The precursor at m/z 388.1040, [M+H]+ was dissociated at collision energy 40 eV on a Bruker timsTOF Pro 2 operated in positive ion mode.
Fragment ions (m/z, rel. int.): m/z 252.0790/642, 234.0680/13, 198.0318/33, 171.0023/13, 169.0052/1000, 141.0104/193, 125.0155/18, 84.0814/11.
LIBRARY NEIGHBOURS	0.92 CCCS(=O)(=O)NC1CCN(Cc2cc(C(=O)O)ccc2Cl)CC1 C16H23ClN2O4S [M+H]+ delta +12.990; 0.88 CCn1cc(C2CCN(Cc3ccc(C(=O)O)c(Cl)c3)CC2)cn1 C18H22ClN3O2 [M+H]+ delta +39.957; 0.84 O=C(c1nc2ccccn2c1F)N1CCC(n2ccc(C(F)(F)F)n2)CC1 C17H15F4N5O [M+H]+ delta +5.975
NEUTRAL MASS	387.0961
FORMULA	C17H17ClF3N3O2
PRECURSOR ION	C17H18ClF3N3O2+
SMILES	O=C(O)c1ccc(CN2CCC(n3ccc(C(F)(F)F)n3)CC2)cc1Cl
NAME	2-chloro-4-({4-[3-(trifluoromethyl)-1H-pyrazol-1-yl]piperidin-1-yl}methyl)benzoic acid
